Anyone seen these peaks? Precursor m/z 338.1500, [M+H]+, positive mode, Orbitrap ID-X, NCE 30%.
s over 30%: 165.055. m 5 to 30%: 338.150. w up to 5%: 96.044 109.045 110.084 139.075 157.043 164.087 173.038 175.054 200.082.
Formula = C19H19N3O3
Fragments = 200.082 C11H10N3O+, 165.055 C9H9O3+
Smiles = COc1cccc(OC)c1C(=O)Nc1cnn(-c2ccccc2)c1C
